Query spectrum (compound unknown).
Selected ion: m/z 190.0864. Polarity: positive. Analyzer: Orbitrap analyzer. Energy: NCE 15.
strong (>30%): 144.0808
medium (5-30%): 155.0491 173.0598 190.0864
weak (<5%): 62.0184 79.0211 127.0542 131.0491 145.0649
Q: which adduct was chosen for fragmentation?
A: [M+H]+
Q: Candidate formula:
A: C11H11NO2
Q: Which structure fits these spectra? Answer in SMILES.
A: C#Cc1ccc(CC(N)C(=O)O)cc1
